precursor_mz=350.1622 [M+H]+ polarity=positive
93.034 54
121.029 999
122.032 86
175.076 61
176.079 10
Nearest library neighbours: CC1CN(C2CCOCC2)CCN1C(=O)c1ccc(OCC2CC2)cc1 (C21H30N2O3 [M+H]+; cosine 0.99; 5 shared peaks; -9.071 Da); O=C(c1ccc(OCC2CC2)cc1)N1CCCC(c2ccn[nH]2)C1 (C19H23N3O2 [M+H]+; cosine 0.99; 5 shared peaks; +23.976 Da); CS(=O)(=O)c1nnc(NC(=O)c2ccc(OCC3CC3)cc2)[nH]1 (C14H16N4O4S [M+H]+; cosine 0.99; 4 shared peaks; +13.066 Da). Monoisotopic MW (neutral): 349.1539. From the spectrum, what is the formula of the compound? C19H19N5O2. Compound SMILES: Cc1ccc(-n2nccc2NC(=O)c2ccc(OCC3CC3)cc2)nn1. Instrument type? Bruker timsTOF Pro 2. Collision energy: 40 eV. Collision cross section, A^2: 190.6.
